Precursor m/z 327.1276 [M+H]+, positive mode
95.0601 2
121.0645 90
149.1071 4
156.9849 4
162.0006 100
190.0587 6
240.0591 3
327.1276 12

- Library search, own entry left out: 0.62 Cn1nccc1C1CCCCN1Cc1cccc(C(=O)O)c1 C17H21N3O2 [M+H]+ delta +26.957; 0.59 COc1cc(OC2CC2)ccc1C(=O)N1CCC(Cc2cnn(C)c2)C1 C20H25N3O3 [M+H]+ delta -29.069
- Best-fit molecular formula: C17H18N4OS
- Resolved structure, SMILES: c1c(C(=O)N2CCCC(c3cnn(C)c3)C2)ccc2ncsc12
- MS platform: Orbitrap ID-X
- Which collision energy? 30% (normalized)
